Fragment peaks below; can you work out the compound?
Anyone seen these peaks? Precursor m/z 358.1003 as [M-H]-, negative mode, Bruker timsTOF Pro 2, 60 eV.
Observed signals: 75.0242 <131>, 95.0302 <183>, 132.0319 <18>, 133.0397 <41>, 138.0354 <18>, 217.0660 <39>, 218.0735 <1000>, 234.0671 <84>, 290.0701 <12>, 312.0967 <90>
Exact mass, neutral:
359.1070
Identify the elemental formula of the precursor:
C21H13FN3O2-
Label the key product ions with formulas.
312.0967 C20H11FN3-; 234.0671 C14H8N3O-; 95.0302 C6H4F-; 75.0242 C6H3-
Fragment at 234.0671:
C14H8N3O-
Anyone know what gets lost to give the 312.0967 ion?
CH2O2
Q: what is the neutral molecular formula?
C21H14FN3O2
Note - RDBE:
16
Detected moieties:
amide; benzene ring; aryl fluoride
Give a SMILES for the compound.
c12ccccc1[nH]c(=O)c(-c1ccccc1NC(=O)c1cccc(F)c1)n2
